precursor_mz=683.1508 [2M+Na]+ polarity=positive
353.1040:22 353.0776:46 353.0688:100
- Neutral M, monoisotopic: 330.0805
- Provide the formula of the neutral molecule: C14H19ClN2O3S
- Instrument: Bruker timsTOF Pro 2
- Collision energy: 40 eV
- CCS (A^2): 237.8
